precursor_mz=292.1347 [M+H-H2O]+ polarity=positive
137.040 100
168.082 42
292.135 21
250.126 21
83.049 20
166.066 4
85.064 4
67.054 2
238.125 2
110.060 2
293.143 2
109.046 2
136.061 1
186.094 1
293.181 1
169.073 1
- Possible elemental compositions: C16H20FNO4 (+1.1 ppm), C11H21ClFN5O2 (+3.9 ppm), C14H17F2N5O (-6.9 ppm); 31 CHNOPSFCl formulas within 10 ppm
- Assigned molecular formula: C16H20FNO4
- Rings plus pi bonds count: 7
- SMILES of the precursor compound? Cc1ccc(F)c(C(=O)N(CCC(=O)O)C2CCOCC2)c1
- Instrument: Bruker timsTOF Pro 2
- Collision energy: 20 eV
- CCS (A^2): 163.1
